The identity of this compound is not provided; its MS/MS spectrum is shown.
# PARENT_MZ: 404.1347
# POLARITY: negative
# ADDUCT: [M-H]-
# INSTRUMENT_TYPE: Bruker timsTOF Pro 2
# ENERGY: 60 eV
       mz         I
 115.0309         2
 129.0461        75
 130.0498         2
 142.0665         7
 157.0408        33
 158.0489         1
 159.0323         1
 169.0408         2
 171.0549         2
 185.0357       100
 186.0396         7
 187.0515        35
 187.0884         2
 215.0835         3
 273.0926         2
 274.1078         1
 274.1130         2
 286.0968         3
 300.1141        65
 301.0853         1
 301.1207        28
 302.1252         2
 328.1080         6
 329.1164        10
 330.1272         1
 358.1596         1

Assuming [M-H]-, what neutral mass results? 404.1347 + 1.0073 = 405.1420 Da.
133 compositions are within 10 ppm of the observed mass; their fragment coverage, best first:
C16H19F4N5O3 -1.1 ppm, 100%
C15H20N9O3P -1.7 ppm, 100%
C21H19N5O4 -4.3 ppm, 100%
Parsimony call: C21H19N5O4 (-4.3 ppm, RDBE 15) beats C16H19F4N5O3, which covers the fragments equally but needs more heteroatom kinds.
Interpreting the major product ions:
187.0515 C10H7N2O2-, loss of C11H11N3O2
185.0357 C10H5N2O2-, loss of C11H13N3O2
157.0408 C9H5N2O-, loss of C12H13N3O3
142.0665 C10H8N-, loss of C11H10N4O4
129.0461 C8H5N2-, loss of C13H13N3O4
Substructures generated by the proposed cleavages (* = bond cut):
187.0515 *Oc1ccc(NC(*)=O)c2cccnc12
185.0357 *Oc1ccc(NC(*)=O)c2cccnc12
157.0408 *Nc1ccc(O*)c2ncccc12
The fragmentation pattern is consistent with CCn1nnc2cc(C(=O)Nc3ccc(OCC(=O)OC)c4ncccc34)ccc21, formula C21H19N5O4.
